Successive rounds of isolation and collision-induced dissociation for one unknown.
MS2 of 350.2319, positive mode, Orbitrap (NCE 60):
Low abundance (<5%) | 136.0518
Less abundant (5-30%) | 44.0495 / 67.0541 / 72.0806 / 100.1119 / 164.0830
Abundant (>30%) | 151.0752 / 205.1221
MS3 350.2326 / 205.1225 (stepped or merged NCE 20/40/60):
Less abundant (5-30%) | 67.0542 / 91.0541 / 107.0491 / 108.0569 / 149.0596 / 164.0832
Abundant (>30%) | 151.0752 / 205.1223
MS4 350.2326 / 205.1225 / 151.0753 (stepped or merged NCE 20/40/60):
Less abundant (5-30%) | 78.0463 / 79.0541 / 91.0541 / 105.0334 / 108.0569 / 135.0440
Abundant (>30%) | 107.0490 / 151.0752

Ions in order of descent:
C20H32NO4+, minus C7H15NO2 gives C13H17O2+, minus C4H6 gives C9H11O2+
{"adduct": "[M+H]+", "formula": "C20H31NO4", "smiles": "CCN(CC)CCOC(=O)C1(c2ccc(OC)c(OC)c2)CCCC1"}
